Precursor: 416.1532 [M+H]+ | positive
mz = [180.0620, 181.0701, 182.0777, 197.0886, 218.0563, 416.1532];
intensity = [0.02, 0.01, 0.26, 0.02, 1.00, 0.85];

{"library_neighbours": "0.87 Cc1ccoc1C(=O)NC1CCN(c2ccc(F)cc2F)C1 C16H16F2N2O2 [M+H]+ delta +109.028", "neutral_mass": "415.1456", "formula": "C20H19F2N5O3", "precursor_ion": "C20H20F2N5O3+", "smiles": "n1(C)c(=O)n(C)c(=O)c2cc(C(=O)NC3CCN(c4ccc(F)cc4F)C3)cnc21", "instrument": "Orbitrap ID-X", "collision_energy": "NCE 20"}
